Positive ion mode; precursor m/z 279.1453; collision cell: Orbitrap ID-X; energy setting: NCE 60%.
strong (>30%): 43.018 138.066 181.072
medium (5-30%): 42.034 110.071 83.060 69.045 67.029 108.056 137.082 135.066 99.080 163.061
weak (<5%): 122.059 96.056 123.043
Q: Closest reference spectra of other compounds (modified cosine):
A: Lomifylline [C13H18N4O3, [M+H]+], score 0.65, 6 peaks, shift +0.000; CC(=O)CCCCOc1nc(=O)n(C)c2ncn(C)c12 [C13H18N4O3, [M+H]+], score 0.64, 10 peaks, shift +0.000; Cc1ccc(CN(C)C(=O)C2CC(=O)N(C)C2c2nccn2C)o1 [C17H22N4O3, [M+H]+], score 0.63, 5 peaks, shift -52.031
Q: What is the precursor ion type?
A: [M+H]+
Q: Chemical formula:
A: C13H18N4O3
Q: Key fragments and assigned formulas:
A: 181.072 C7H9N4O2+, 137.082 C6H9N4+, 135.066 C6H7N4+, 99.080 C6H11O+, 43.018 C2H3O+
Q: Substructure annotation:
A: ketone, imidazole, pyrimidine
Q: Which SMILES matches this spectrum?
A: CC(=O)CCCCn1c(=O)c2c(ncn2C)n(C)c1=O
Q: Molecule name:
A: pentoxifylline
